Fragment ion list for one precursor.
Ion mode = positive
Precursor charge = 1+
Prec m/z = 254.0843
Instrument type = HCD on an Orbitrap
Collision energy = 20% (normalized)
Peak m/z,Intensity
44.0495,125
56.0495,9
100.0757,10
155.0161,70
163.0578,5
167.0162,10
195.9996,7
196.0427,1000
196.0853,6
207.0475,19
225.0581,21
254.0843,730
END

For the [M+H]+ case the neutral comes to 254.0843 - 1.0073 = 253.0770 Da.
Formula: C12H15NO3S, -1.0 ppm, RDBE 6 (one of 8 candidates at 5 ppm).
Given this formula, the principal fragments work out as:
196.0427 C9H10NO2S+, loss of C3H6O
155.0161 C7H7O2S+, loss of C5H9NO
44.0495 C2H6N+, loss of C10H10O3S
Here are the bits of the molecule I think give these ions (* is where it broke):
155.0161 *CCc1cc(C(=O)O)sc1*
Here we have 4',5'-dihydrospiro[piperidine-4,7'-thieno[2,3-c]pyran]-2'-carboxylic acid, C12H15NO3S, whose SMILES is C1CC2(CCN1)OCCc1cc(C(=O)O)sc12.
